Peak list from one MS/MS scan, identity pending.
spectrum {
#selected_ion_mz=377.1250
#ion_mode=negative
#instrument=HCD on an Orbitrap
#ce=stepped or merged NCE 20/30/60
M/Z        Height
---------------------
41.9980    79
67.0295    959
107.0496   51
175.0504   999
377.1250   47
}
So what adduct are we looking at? [M-H]-
Neutral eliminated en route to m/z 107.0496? C13H10N4O3
Which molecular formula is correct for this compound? C20H18N4O4
Hydrogen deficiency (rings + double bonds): 14
Structure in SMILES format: O=C(N=C(NC(=O)OCc1ccccc1)n1cccn1)OCc1ccccc1
